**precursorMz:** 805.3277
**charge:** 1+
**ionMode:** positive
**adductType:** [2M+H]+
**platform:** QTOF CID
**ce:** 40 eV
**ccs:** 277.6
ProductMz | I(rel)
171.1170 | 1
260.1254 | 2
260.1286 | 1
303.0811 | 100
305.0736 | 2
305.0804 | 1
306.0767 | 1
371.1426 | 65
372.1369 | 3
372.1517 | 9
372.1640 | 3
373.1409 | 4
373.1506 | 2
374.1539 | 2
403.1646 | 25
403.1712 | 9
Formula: C21H26N2O4S
Smiles: O(C)Cc1cccc(CNC(=O)c2cccc(S(=O)(=O)NC3CCCC3)c2)c1
Name: 3-(cyclopentylsulfamoyl)-N-{[3-(methoxymethyl)phenyl]methyl}benzamide
